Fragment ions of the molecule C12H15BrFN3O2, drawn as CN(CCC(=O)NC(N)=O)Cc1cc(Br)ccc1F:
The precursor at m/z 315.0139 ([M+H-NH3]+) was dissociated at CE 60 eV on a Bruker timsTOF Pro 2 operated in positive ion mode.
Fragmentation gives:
peakList:
  108.0371: 1.000
  186.9563: 0.599
  107.0290: 0.538
  88.0304: 0.029
  89.0387: 0.026
